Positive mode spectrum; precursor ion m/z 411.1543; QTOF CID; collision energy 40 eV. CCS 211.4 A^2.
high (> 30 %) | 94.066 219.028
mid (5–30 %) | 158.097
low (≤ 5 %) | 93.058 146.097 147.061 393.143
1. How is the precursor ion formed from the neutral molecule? [M+H]+
2. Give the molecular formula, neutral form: C23H23FN2O2S
3. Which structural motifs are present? amide, alcohol, benzene ring, pyridine, piperidine, thiophene, aryl fluoride
4. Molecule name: 1-[5-(4-fluorophenyl)-4-methylthiophene-2-carbonyl]-4-[(pyridin-4-yl)methyl]piperidin-4-ol
5. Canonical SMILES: Cc1cc(C(=O)N2CCC(O)(Cc3ccncc3)CC2)sc1-c1ccc(F)cc1
